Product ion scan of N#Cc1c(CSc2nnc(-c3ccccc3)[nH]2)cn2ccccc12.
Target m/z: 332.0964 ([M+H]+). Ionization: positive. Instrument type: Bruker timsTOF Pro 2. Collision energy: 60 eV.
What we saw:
75.0229(3) <C6H3+>|77.0384(7) <C6H5+>|78.0338(12)|101.0391(20) <C8H5+>|102.0361(7)|
128.0501(45) <C9H6N+>|129.0471(12)|153.0449(5) <C10H5N2+>|155.0608(100) <C10H7N2+>
